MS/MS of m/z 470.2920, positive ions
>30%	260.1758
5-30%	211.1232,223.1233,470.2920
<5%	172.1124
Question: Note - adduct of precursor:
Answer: [M+H]+
Question: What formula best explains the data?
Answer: C29H35N5O
Question: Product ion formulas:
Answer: 260.1758 C15H22N3O+, 223.1233 C15H15N2+, 211.1232 C14H15N2+
Question: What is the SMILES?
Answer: Cc1ccc(-n2cc(C3=CCN(CC(=O)NC4CCN(Cc5ccccc5)CC4)CC3)cn2)cc1
Question: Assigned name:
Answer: N-(1-BENZYLPIPERIDIN-4-YL)-2-{4-[1-(4-METHYLPHENYL)-1H-PYRAZOL-4-YL]-1,2,3,6-TETRAHYDROPYRIDIN-1-YL}ACETAMIDE
Question: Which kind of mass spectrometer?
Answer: Orbitrap ID-X
Question: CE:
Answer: NCE 20
